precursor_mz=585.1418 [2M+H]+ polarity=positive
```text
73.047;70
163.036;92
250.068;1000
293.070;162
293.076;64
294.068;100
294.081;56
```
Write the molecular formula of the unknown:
C11H11F3N2O4
Propose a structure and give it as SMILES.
COC(=O)c1ccc(NC(N)=O)c(OCC(F)(F)F)c1
MS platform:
Bruker timsTOF Pro 2
Collision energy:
40 eV
Collision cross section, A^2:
222.3
